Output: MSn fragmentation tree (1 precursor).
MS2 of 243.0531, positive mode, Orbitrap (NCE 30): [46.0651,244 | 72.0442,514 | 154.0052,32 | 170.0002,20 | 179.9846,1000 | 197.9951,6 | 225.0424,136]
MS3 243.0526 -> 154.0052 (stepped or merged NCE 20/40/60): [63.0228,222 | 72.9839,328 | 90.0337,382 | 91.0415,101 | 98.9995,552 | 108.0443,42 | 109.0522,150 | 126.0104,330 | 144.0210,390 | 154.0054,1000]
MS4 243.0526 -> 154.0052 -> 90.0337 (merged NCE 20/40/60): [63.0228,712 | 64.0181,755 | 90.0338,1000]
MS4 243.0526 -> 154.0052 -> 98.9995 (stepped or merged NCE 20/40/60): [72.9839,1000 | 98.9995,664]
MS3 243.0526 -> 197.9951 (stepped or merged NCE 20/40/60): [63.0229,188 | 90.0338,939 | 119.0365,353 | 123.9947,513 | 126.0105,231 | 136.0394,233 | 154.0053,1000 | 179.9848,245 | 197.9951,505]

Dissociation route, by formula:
C10H12ClN2O3+ -(C3H7NO2)-> C7H5ClNO+ -(CHClO)-> C6H4N+
C10H12ClN2O3+ -(C3H7NO2)-> C7H5ClNO+ -(C2HNO)-> C5H4Cl+
C10H12ClN2O3+ -(C2H7N)-> C8H5ClNO3+
ADDUCT	[M+H]+
FORMULA	C10H11ClN2O3
SMILES	CN(C)C(=O)Nc1ccc(Cl)c(C(=O)O)c1
NAME	2-chloro-5-[(dimethylcarbamoyl)amino]benzoic acid
